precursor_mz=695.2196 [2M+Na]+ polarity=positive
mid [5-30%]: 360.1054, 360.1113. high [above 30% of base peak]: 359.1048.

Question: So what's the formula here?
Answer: C16H18ClFN4O
Question: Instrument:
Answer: Bruker timsTOF Pro 2
Question: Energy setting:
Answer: stepped 20/40/60 eV
Question: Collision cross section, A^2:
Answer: 253.8
